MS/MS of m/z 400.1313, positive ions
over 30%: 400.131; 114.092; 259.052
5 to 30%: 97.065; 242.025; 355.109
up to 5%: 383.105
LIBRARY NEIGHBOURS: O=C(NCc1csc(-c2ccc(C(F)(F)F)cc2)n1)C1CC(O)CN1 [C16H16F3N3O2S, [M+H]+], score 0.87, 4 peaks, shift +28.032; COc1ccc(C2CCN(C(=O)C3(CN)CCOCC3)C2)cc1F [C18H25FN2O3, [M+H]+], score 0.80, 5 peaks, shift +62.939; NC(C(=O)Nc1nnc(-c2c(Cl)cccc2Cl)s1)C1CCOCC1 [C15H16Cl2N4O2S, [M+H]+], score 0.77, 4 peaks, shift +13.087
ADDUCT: [M+H]+
NEUTRAL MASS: 399.1228
CANDIDATE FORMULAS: C18H20F3N3O2S (+3.0 ppm), C14H24Cl2F5N3 (-6.8 ppm), C9H22Cl2F3N9O (-9.1 ppm); 153 CHNOPSFCl formulas within 10 ppm
FORMULA: C18H20F3N3O2S
FRAGMENTS: 355.109 C17H18F3N2OS+; 259.052 C11H10F3N2S+; 242.025 C11H7F3NS+; 114.092 C6H12NO+; 97.065 C6H9O+
GROUPS: amide, primary amine, benzene ring, thiazole, trifluoromethyl
SMILES: NC(C(=O)NCc1csc(-c2ccc(C(F)(F)F)cc2)n1)C1CCCCO1
INSTRUMENT: Bruker timsTOF Pro 2
COLLISION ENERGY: 20 eV
CCS: 191.7
